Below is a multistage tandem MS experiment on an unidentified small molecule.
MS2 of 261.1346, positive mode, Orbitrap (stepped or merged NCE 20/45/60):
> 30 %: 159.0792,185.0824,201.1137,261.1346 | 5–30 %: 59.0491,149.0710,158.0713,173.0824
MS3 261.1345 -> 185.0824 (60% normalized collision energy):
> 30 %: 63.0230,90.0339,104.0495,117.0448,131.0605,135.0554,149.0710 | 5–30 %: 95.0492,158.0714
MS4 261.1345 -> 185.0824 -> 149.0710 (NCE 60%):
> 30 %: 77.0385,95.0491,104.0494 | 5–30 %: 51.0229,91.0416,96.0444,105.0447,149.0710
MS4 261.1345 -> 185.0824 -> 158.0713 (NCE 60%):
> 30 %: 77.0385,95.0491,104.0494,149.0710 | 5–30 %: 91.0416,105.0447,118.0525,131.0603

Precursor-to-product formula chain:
C13H17N4O2+ -(C3H8O2)-> C10H9N4+ -(CHN)-> C9H8N3+
Precursor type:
[M+H]+
Top-ranked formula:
C13H16N4O2
Any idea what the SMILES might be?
COC(C)C(=O)NCc1ccnc(-n2ccnc2)c1
